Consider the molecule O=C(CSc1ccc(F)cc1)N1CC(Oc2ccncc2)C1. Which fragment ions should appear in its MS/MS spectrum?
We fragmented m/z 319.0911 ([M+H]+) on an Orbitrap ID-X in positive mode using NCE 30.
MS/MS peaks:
56.0495:999, 96.0446:822, 141.0174:238, 180.9851:57, 224.0553:41, 319.0933:28
